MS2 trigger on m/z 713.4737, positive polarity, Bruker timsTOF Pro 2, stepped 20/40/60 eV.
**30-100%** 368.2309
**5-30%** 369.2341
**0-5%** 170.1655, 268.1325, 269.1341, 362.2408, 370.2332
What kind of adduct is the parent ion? [2M+Na]+
Which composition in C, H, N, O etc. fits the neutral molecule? C20H31N3O2
Name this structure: 2-(2,3-dihydro-1H-inden-1-yl)-N-[2-hydroxy-3-(4-methylpiperazin-1-yl)propyl]-N-methylacetamide
Translate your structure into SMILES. CN1CCN(CC(O)CN(C)C(=O)CC2CCc3ccccc32)CC1
